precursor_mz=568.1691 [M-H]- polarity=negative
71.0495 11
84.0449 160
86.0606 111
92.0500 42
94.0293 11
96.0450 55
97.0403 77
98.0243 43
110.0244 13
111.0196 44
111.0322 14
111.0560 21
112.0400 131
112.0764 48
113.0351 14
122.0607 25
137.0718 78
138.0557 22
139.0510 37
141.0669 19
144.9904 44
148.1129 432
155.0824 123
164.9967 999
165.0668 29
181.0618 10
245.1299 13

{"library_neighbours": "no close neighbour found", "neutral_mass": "569.1785", "candidate_formulas": "C13H29ClF5N9O8 (+2.8 ppm), C26H27F4N3O7 (-3.8 ppm), C38H23N3O3 (+4.3 ppm), C27H31F3NO7P (-4.7 ppm); 294 CHNOPSFCl formulas within 5 ppm", "formula": "C26H27F4N3O7", "precursor_ion": "C26H26F4N3O7-", "class": "Peptidomimetics / Hybrid peptides", "smiles": "CC(NC(=O)C(=O)Nc1ccccc1C(C)(C)C)C(=O)NC(CC(=O)O)C(=O)COc1c(F)c(F)cc(F)c1F", "name": "Emricasan", "instrument": "Orbitrap ID-X", "collision_energy": "NCE 60"}
